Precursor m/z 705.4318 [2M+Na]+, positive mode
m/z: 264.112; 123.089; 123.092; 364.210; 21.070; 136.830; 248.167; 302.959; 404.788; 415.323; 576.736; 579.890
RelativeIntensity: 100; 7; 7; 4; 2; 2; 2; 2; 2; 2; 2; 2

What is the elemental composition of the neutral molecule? C19H27N5O. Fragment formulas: 364.210 C19H27N5NaO+, 264.112 C14H15N3NaO+, 123.092 C7H11N2+, 123.089 C5H12N2Na+. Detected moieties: secondary amine, urea, benzene ring, pyrrolidine, imidazole. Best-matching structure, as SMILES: O=C(NCc1nccn1CCCc1ccccc1)NCC1CCCN1. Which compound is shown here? 1-{[1-(3-phenylpropyl)-1H-imidazol-2-yl]methyl}-3-[(pyrrolidin-2-yl)methyl]urea. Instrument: Bruker timsTOF Pro 2. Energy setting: 60 eV. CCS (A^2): 274.5.
